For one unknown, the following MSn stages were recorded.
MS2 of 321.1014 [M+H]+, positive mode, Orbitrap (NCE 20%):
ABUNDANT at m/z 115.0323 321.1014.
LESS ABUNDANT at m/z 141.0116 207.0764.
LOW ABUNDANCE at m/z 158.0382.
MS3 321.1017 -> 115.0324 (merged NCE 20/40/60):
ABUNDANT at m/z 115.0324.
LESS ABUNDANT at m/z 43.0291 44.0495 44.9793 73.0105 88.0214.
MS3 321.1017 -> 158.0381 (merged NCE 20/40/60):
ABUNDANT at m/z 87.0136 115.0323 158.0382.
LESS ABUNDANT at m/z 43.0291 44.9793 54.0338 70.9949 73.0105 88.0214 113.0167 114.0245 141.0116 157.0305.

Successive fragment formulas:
C14H17N4O3S+ -(C10H10N2O3)-> C4H7N2S+
C14H17N4O3S+ -(C9H9NO2)-> C5H8N3OS+
Top-ranked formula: C14H16N4O3S
In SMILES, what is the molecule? COc1cccc(C=NNC(=O)c2sc(N)nc2C)c1OC
